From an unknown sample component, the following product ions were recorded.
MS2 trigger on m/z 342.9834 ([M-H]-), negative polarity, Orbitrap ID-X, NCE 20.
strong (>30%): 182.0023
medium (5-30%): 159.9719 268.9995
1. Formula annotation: C12H10Cl2N4O2S
2. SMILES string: Cc1n[nH]c(SCC(=O)Nc2c(Cl)cccc2Cl)nc1=O
